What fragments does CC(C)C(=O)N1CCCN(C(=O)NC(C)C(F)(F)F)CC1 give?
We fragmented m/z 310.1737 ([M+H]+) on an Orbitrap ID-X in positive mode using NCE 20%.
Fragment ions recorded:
large, above 30% of base peak: [101.107 [C5H13N2+] 127.086 [C6H11N2O+] 171.149 [C9H19N2O+]]
medium, 5-30%: [240.132 [C9H17F3N3O+] 310.174 [C13H23F3N3O2+]]
small, below 5%: [128.107 [C7H14NO+] 197.128 [C10H17N2O2+]]
